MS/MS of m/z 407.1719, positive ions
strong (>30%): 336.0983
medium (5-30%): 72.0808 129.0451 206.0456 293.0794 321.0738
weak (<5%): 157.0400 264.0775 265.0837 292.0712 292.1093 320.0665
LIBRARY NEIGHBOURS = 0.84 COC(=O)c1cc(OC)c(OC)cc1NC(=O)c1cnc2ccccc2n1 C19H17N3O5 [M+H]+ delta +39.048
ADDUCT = [M+H]+
NEUTRAL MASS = 406.1641
FORMULA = C22H22N4O4
FRAGMENTS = 336.0983 C18H14N3O4+; 129.0451 C8H5N2+; 72.0808 C4H10N+
SMILES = COc1cc(NC(=O)c2cnc3ccccc3n2)c(C(=O)N2CCCC2)cc1OC
INSTRUMENT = Bruker timsTOF Pro 2
COLLISION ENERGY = 40 eV
CCS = 203.9
